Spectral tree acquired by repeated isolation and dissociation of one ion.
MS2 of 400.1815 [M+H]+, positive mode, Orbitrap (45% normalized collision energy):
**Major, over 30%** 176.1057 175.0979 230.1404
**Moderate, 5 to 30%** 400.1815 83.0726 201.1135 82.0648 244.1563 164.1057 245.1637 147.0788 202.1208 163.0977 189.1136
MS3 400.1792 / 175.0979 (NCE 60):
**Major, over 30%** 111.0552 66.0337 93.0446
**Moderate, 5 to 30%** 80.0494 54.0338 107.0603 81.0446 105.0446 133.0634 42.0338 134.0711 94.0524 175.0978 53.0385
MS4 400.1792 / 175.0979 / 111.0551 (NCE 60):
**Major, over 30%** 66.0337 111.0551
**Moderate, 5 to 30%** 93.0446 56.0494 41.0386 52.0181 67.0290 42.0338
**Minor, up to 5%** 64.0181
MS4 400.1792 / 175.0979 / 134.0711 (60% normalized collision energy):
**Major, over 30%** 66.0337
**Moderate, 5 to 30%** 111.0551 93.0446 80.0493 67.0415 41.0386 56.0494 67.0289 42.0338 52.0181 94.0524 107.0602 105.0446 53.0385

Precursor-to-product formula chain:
C20H26N5O2S+, minus C11H15NO2S gives C9H11N4+, minus C2H3N gives C7H8N3+
Question: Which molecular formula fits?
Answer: C20H25N5O2S
Question: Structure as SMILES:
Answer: Cc1cc(N2CCC(N(C)S(=O)(=O)Cc3ccccc3)C2)n2nc(C)cc2n1
